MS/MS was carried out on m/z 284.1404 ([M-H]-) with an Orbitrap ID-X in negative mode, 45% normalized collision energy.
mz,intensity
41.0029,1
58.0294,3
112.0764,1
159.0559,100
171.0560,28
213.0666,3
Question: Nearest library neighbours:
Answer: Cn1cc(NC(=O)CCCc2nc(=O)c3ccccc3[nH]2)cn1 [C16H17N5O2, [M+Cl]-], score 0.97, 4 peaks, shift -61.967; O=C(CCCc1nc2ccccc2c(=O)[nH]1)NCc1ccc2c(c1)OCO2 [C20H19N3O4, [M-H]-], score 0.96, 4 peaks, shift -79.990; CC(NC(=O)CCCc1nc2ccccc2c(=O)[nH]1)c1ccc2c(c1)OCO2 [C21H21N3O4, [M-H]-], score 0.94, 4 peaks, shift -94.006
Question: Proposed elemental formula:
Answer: C16H19N3O2
Question: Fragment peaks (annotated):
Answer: 171.0560 C10H7N2O-, 159.0559 C9H7N2O-
Question: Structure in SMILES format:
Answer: CC1CC1NC(=O)CCCc1nc2ccccc2c(=O)[nH]1
